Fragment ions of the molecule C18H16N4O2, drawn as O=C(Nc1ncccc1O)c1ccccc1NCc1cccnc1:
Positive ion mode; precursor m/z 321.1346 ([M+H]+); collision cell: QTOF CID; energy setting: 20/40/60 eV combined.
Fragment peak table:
# above 30% of base peak
211.088 [C13H11N2O+]
# 5-30%
183.090 166.066 [C12H8N+] 132.045 [C8H6NO+] 111.056 [C5H7N2O+] 92.050 [C6H6N+]
# below 5%
321.136 [C18H17N4O2+] 182.084 [C12H10N2+]
Ion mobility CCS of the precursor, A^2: 169.2
